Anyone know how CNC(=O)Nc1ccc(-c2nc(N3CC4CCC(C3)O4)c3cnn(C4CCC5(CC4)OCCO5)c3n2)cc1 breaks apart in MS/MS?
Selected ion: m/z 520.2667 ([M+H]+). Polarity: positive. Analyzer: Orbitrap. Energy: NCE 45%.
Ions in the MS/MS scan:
(520.2656 146) (489.2246 153) (476.2401 201)
(445.1986 160) (380.1833 573) (349.1409 800)
(323.1611 30) (207.9984 283) (141.0909 433)
(97.0646 1000) (79.0540 62)
